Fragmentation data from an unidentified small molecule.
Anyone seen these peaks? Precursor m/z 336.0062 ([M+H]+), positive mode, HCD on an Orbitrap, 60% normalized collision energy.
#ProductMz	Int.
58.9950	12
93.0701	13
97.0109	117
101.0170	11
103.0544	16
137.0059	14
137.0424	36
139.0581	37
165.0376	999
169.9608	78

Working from [M+H]+: M = 336.0062 - 1.0073 = 334.9989 Da.
Elemental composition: C15H14BrNOS, +2.9 ppm, RDBE 9.
Assign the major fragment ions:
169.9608 C6H5BrN+, loss of C9H10OS
165.0376 C9H9OS+, loss of C6H6BrN
139.0581 C8H11S+, loss of C7H4BrNO
137.0424 C8H9S+, loss of C7H6BrNO
97.0109 C5H5S+, loss of C10H10BrNO
Conclusion: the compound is O=C(Nc1ccc(Br)cc1)c1cc2c(s1)CCCC2, formula C15H14BrNOS.
